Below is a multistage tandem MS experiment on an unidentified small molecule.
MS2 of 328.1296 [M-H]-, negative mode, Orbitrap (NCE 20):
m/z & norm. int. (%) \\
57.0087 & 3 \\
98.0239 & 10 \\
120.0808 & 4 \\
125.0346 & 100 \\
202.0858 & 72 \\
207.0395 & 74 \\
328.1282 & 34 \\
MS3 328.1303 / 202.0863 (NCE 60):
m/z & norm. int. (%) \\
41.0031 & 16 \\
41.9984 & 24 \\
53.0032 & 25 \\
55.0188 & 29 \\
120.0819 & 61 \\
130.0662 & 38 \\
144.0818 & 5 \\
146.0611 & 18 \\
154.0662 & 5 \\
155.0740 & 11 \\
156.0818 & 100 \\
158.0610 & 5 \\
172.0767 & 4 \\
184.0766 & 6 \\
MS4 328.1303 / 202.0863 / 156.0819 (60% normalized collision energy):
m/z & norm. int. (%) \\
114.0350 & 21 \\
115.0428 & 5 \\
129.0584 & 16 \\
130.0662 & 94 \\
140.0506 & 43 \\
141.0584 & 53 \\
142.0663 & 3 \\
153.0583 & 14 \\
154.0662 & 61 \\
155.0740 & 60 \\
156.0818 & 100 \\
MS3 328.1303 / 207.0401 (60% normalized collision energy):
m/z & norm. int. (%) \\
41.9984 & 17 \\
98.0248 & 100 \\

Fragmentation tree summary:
C17H18N3O4-, minus C5H6N2O2 gives C12H12NO2-, minus CH2O2 gives C11H10N-
C17H18N3O4-, minus C8H11N gives C9H7N2O4-
Write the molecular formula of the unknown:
C17H19N3O4
Deduced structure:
c1ccoc1C(=O)NNC(=O)CCC(=O)Nc1ccc(C)cc1C
